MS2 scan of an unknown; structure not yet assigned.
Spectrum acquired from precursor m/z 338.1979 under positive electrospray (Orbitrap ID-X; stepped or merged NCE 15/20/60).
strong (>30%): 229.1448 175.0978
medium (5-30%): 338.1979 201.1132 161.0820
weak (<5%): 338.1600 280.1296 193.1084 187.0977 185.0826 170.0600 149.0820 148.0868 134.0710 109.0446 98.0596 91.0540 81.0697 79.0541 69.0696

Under [M+H]+, neutral M equals 338.1979 - 1.0073 = 337.1906 Da.
Candidates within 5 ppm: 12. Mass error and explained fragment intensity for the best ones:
C11H25ClFN9 +0.2 ppm, 62%
C19H23N5O +1.1 ppm, 99%
C11H24F5N5O +1.5 ppm, 57%
C16H24FN5O2 -2.3 ppm, 99%
C11H27N7O3S +3.0 ppm, 60%
Result: C19H23N5O (+1.1 ppm, RDBE 11). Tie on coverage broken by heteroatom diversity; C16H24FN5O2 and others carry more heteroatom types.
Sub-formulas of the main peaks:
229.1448 C13H17N4+, loss of C6H7NO
201.1132 C11H13N4+, loss of C8H11NO
187.0977 C10H11N4+, loss of C9H13NO
175.0978 C9H11N4+, loss of C10H13NO
161.0820 C8H9N4+, loss of C11H15NO
Portions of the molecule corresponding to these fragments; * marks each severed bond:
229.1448 *CC1CCCN(c2nc3cccnc3n2C)C1
ID: Cc1cccc(OCC2CCCN(c3nc4cccnc4n3C)C2)n1  FORMULA: C19H23N5O
